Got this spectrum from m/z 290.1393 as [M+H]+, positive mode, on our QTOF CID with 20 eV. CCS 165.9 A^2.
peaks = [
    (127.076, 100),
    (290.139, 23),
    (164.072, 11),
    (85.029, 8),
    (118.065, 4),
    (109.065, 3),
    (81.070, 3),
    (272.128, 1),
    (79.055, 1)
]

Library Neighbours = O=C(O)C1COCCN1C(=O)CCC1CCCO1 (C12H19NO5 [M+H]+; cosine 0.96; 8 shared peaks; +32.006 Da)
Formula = C16H19NO4
Smiles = O=C(O)C1CN(C(=O)CCC2CCCO2)c2ccccc21
Name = 1-[3-(oxolan-2-yl)propanoyl]-2,3-dihydro-1H-indole-3-carboxylic acid
